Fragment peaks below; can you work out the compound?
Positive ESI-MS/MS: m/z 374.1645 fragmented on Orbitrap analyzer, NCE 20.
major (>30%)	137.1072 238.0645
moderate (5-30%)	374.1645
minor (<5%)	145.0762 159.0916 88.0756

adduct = [M+H]+
formula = C18H23N5O2S
smiles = Cn1nc2c(c1S(=O)(=O)NCCc1nn(C)c3ccccc13)CCCC2
